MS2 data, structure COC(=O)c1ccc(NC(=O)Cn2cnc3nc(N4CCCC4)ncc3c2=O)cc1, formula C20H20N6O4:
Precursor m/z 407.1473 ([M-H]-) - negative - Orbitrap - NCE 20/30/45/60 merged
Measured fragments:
high (above 30% of base peak): 216.087, 230.103, 407.145. mid (5-30%): 41.998 [CNO-], 173.082, 188.056, 203.092. low (below 5%): 135.031, 150.055.
